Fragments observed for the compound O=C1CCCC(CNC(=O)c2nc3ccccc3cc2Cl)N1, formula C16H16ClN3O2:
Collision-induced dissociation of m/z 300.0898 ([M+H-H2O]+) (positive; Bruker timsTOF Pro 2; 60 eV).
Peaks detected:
67.0554 54
77.0391 38
79.0562 32
82.0649 50
84.0816 44
94.0649 36
140.0511 39
162.0109 100
189.0202 49
189.0353 29
Collision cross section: 167.6
